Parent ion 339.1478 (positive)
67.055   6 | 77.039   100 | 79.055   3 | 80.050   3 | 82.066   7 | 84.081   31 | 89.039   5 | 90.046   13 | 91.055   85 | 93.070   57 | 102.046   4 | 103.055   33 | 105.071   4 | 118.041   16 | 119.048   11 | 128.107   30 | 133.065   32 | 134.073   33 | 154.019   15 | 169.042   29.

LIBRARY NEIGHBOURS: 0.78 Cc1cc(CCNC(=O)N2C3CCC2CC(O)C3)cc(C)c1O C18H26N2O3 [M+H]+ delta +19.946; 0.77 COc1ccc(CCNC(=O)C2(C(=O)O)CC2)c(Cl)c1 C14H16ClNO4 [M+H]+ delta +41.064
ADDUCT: [M+H]+
CANDIDATE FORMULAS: C10H23ClN8OS (+0.3 ppm), C9H21F3N4O6 (-2.4 ppm), C17H23ClN2O3 (+2.4 ppm), C16H28Cl2O3 (-3.0 ppm), C14H23FO8 (+8.4 ppm); 54 CHNOPSFCl formulas within 10 ppm
FORMULA: C17H23ClN2O3
FRAGMENTS: 169.042 C9H10ClO+; 133.065 C9H9O+; 128.107 C7H14NO+; 103.055 C8H7+; 93.070 C7H9+; 91.055 C7H7+; 84.081 C5H10N+; 77.039 C6H5+
SMILES: COc1ccc(CCNC(=O)N2C3CCC2CC(O)C3)c(Cl)c1
INSTRUMENT: Bruker timsTOF Pro 2
COLLISION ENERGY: 60 eV
CCS: 176.0
